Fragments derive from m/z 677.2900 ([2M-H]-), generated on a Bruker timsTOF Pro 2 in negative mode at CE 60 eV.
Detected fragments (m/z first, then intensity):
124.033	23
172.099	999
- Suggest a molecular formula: C17H22FNO5
- MS2 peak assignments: 172.099 C8H14NO3-
- Identify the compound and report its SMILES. COc1ccc(CC(=O)N(CCC(=O)O)C2CCOCC2)cc1F
- What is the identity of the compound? 3-[2-(3-fluoro-4-methoxyphenyl)-N-(oxan-4-yl)acetamido]propanoic acid
